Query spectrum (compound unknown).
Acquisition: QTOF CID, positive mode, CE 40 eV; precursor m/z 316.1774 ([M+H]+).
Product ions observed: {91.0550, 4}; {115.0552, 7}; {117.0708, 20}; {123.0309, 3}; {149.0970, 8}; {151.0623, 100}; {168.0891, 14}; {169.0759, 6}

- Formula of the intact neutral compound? C16H21N5O2
- Annotation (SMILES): C1CCNc2nc(C(=O)NC(C)(COC)c3ccccc3)nn21
- Common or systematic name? N-(1-methoxy-2-phenylpropan-2-yl)-4H,5H,6H,7H-[1,2,4]triazolo[1,5-a]pyrimidine-2-carboxamide
